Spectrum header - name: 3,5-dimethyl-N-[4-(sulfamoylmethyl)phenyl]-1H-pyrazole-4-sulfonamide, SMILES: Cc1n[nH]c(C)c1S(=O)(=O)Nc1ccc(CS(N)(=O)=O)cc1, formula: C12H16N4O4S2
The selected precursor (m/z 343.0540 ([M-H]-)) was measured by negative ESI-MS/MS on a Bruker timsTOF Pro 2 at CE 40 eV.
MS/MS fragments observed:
strong (>30%): 79.9819 [H2NO2S-] 94.0541 [C5H6N2-] 95.0623 [C5H7N2-] 158.0160 [C5H6N2O2S-]
medium (5-30%): 61.9702 [NOS-] 77.9662 [NO2S-] 110.0493 168.0142 183.0248 [C7H7N2O2S-] 262.0648 [C12H12N3O2S-]
weak (<5%): 78.9743 [HNO2S-] 110.0525
Collision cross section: 164.3
